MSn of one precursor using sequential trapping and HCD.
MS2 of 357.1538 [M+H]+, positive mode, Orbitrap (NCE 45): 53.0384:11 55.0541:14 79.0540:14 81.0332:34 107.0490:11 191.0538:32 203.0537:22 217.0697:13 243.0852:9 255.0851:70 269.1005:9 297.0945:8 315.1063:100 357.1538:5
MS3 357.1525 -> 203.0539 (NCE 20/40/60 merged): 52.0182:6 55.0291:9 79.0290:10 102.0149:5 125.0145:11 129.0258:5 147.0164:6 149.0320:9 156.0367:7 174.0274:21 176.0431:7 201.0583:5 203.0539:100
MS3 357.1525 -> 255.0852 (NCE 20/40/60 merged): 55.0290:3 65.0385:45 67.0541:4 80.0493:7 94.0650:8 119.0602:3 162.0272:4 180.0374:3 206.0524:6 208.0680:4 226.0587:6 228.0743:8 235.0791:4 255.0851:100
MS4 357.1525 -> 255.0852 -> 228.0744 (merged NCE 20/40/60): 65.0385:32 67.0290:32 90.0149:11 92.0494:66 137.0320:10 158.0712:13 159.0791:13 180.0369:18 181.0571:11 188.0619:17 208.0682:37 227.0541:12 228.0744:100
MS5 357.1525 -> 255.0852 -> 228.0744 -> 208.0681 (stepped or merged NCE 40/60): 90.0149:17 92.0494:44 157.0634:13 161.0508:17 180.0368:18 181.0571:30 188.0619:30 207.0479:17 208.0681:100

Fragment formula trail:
C16H20F3N4O2+ -(C9H14O2)-> C7H6F3N4+
C16H20F3N4O2+ -(C5H10O2)-> C11H10F3N4+ -(CHN)-> C10H9F3N3+ -(FH)-> C10H8F2N3+
Give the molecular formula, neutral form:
C16H19F3N4O2
Connectivity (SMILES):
CC1CCN1c1nc(N2CC3C(CC(=O)O)C3C2)cc(C(F)(F)F)n1
Identify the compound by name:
Ketohexokinase inhibitor 1
